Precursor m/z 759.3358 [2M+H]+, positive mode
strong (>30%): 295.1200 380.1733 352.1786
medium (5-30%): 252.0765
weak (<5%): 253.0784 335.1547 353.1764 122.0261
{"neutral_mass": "379.1644", "formula": "C20H21N5O3", "smiles": "O=C1NCCN(C(=O)c2cccc(-c3cnc4[nH]c(=O)n(C)c4c3)c2)C1CC", "instrument": "Bruker timsTOF Pro 2", "collision_energy": "60 eV", "ccs": "279.8"}
